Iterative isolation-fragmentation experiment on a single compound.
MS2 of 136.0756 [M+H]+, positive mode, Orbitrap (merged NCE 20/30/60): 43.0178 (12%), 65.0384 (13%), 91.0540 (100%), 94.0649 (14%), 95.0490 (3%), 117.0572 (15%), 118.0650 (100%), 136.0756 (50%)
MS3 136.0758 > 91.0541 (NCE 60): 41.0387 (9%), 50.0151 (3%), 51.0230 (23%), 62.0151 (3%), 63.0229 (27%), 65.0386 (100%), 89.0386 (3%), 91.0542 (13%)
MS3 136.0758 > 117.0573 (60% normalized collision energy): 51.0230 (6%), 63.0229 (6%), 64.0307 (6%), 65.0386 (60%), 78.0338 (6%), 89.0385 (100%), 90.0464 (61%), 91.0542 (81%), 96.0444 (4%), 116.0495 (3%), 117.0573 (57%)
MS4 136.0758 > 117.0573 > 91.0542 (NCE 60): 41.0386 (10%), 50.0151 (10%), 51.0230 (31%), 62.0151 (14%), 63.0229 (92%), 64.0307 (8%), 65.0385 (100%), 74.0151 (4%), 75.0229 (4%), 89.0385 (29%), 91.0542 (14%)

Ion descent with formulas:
C8H10NO+ -(CH3NO)-> C7H7+
C8H10NO+ -(H3O)-> C8H7N+ -(CN)-> C7H7+
Formula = C8H9NO
Class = Organic oxygen compounds > Organooxygen compounds > Carbonyl compounds
Name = 2'-Aminoacetophenone
Smiles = CC(=O)c1ccccc1N
